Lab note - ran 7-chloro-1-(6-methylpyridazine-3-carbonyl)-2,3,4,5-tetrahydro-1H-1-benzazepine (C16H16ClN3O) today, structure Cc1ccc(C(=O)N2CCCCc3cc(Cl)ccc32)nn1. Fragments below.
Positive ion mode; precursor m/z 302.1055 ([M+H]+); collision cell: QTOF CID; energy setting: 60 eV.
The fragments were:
abundant [over 30%] at m/z 93.0452, 152.0266, 166.0057, 117.0576, 180.0577, 130.0658, 131.0731, 65.0387, 145.0886, 153.0338, 144.0813, 102.0343, 166.0422, 66.0338.
less abundant [5 to 30%] at m/z 138.0114, 146.0961, 162.0112.
